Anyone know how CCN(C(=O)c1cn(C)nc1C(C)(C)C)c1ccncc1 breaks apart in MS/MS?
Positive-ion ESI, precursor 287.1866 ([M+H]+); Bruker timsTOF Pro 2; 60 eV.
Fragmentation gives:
123.0560 (100, C6H7N2O+), 121.0767 (74, C7H9N2+), 122.0843 (61, C7H10N2+), 165.1030 (44, C9H13N2O+), 107.0611 (39, C6H7N2+), 95.0610 (35, C5H7N2+), 148.0879 (31, C8H10N3+), 80.0505 (27, C5H6N+), 150.0793 (26, C8H10N2O+), 106.0658 (21, C7H8N+), 109.0403 (20, C5H5N2O+), 147.0925 (18, C9H11N2+)
